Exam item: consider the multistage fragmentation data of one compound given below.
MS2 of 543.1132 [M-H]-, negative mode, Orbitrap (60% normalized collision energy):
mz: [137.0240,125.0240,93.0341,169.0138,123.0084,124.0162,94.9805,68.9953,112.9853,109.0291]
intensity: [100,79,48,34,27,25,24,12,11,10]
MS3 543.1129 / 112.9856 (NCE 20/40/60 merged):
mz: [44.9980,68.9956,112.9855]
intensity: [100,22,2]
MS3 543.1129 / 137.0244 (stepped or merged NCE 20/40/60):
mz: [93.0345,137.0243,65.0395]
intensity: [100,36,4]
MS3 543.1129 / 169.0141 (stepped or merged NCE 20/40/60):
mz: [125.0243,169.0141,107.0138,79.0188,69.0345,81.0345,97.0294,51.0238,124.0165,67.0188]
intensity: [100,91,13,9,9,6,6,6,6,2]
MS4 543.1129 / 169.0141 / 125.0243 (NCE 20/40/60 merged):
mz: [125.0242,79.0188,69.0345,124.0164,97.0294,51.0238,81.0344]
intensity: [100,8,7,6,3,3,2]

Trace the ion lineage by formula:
C26H23O13-, minus C19H18O10 gives C7H5O3-
C26H23O13-, minus C19H18O8 gives C7H5O5-, minus CO2 gives C6H5O3-
Neutral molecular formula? C26H24O13
Class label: Organic oxygen compounds > Organooxygen compounds > Carbohydrates and carbohydrate conjugates
Best-matching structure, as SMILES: O=C(OCC1OC(Oc2ccc(O)cc2)C(OC(=O)c2cc(O)c(O)c(O)c2)C(O)C1O)c1ccc(O)cc1
Name: hyemaloside B
